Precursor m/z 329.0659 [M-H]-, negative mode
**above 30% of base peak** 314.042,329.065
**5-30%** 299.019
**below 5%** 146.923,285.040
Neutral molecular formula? C17H14O7. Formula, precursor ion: C17H13O7-. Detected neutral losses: CH3 (a methyl radical) to 314.042. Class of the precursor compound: Anthraquinones. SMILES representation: COc1c(O)cc2c(c1O)C(=O)c1c(cc(C)c(O)c1OC)C2=O. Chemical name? Aurantio-obtusin. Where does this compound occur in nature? Senna tora, Senna obtusifolia. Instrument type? Orbitrap ID-X. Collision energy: NCE 20%.
